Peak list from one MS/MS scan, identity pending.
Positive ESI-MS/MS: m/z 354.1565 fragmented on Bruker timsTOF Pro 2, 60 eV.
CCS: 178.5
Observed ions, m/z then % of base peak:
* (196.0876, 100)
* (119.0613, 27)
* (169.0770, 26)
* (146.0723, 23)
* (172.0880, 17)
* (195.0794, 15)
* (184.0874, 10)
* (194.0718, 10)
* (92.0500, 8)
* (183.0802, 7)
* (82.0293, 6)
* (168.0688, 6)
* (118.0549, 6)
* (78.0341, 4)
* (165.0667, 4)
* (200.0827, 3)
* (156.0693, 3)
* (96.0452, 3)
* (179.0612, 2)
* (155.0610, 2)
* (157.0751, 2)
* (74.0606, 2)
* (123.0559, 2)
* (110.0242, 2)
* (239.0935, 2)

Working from [M+H]+: M = 354.1565 - 1.0073 = 353.1492 Da.
Mass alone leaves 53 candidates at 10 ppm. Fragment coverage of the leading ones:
C18H19N5O3 +1.2 ppm, 98%
C16H21F2N5S +1.8 ppm, 85%
C12H20N9O2P +4.2 ppm, 95%
C16H16FN9 -5.8 ppm, 91%
C18H19F4N3 -6.5 ppm, 87%
The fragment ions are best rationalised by C18H19N5O3 (delta +1.2 ppm, RDBE 12).
Which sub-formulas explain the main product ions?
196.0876 C12H10N3+, loss of C6H10N2O3
194.0718 C12H8N3+, loss of C6H12N2O3
184.0874 C11H10N3+, loss of C7H10N2O3
172.0880 C10H10N3+, loss of C8H10N2O3
169.0770 C11H9N2+, loss of C7H11N3O3
146.0723 C8H8N3+, loss of C10H12N2O3
119.0613 C7H7N2+, loss of C11H13N3O3
Putative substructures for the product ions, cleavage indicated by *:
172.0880 *CC(*)c1nc(-c2cccnc2)c[nH]1
146.0723 *c1nc(-c2cccnc2)c[nH]1
Solution: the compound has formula C18H19N5O3 and SMILES COC1CC(c2nc(-c3cccnc3)c[nH]2)N(C(=O)Cc2ccon2)C1.
